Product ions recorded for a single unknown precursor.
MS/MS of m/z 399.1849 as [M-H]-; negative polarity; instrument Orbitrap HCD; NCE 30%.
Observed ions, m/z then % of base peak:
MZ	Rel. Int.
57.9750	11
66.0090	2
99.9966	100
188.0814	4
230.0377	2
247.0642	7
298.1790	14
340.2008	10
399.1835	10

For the [M-H]- case the neutral comes to 399.1849 + 1.0073 = 400.1922 Da.
Within 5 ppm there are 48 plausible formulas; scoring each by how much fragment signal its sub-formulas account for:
C16H29ClN8S -0.7 ppm, 100%
C14H25FN10OS +1.1 ppm, 100%
C21H28N4O2S -2.8 ppm, 100%
C21H28N4O2S and C16H29ClN8S explain the fragments about equally well. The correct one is C21H28N4O2S (-2.8 ppm, RDBE 10).
The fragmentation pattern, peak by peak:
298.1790 C19H24NO2-, loss of C2H3N3S
99.9966 C2H2N3S-, loss of C19H25NO2
Observed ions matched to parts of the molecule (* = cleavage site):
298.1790 *C(=O)C(Cc1ccccc1)NC(=O)C1CCC(C(C)C)CC1
99.9966 *Nc1nncs1
Match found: C21H28N4O2S / CC(C)C1CCC(C(=O)NC(Cc2ccccc2)C(=O)Nc2nncs2)CC1
